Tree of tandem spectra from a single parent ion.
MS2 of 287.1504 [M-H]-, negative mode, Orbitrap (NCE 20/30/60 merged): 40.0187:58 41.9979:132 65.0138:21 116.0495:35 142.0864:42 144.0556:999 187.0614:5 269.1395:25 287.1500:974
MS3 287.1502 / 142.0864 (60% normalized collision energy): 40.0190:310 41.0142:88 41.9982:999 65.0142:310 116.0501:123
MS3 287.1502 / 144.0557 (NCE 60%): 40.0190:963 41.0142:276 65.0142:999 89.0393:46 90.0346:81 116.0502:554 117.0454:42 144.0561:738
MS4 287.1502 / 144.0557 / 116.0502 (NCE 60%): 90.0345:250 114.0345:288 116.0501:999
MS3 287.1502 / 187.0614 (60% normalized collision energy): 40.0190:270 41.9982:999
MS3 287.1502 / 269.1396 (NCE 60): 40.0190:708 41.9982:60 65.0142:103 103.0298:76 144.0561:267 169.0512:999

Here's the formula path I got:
C15H19N4O2-, minus C8H7N3 gives C7H12NO2-
C15H19N4O2-, minus C7H13NO2 gives C8H6N3-, minus N2 gives C8H6N-
C15H19N4O2-, minus C6H12O gives C9H7N4O-
C15H19N4O2-, minus H2O gives C15H17N4O-
FORMULA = C15H20N4O2
SMILES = CCC(C)C(CO)NC(=O)c1cc(-c2ccccn2)n[nH]1
